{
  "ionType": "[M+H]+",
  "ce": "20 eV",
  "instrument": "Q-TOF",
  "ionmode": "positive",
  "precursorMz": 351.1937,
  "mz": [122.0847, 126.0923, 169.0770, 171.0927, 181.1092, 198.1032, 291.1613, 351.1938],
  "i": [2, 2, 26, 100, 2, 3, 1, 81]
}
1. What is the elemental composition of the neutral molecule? C19H22N6O
2. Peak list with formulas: 171.0927 C11H11N2+; 169.0770 C11H9N2+
3. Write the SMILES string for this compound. COC1CN(Cc2ccc(-c3ccccn3)nc2)CC1c1cn(C)nn1
